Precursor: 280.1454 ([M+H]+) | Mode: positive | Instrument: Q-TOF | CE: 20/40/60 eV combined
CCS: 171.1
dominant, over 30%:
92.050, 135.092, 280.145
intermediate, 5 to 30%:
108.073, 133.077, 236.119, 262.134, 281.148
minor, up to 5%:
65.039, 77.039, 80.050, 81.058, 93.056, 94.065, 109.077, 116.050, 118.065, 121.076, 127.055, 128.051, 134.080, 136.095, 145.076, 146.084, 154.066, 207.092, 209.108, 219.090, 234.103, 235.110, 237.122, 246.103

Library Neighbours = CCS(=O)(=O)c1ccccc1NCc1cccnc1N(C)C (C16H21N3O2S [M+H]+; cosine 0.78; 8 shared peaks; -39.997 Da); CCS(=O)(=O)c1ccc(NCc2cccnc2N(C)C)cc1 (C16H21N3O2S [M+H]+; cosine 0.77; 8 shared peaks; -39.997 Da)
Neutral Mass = 279.1372
Formula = C17H17N3O
Fragments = 262.134 C17H16N3+, 236.119 C15H14N3+, 234.103 C15H12N3+, 135.092 C8H11N2+, 133.077 C8H9N2+, 92.050 C6H6N+, 80.050 C5H6N+
Groups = nitrile; benzene ring; pyridine; morpholine
Smiles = Cc1cccc(N2CCOC(c3cccc(C#N)c3)C2)n1
